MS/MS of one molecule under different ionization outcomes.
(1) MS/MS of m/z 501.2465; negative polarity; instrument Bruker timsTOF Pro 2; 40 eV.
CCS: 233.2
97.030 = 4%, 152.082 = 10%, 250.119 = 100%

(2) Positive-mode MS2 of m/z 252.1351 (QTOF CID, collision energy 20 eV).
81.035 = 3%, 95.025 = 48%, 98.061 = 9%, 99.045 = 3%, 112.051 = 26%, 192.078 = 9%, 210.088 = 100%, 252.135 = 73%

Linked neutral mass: 251.1269 from 501.2465 as [2M-H]-; 251.1278 from 252.1351 as [M+H]+
Formula:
C12H17N3O3
For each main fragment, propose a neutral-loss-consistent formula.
from the [2M-H]- precursor, 250.119 C12H16N3O3-, 152.082 C7H10N3O-, 97.030 C5H5O2-
Propose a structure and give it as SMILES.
CCCn1nccc1C(=O)NC1CC(C(=O)O)C1
